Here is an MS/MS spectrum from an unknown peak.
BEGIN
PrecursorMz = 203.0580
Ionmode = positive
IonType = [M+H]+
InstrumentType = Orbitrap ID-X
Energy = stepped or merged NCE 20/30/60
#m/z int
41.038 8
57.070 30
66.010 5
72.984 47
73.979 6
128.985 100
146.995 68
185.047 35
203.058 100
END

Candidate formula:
C8H11ClN2O2
Give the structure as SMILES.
CCC(C)n1cc(Cl)c(C(=O)O)n1
